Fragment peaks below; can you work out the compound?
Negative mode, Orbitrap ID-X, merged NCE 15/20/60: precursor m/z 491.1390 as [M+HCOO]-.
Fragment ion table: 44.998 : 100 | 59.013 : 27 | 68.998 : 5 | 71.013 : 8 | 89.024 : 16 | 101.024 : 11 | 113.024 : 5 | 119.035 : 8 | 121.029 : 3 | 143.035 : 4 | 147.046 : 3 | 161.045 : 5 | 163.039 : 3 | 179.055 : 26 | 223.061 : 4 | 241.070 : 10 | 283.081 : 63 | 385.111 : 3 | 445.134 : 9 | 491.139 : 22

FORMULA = C19H26O12
SMILES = C1(O)C(OC2OC=C(C(=O)OC)C3C(O)C=C(COC(C)=O)C23)OC(CO)C(O)C1O
NAME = Daphylloside
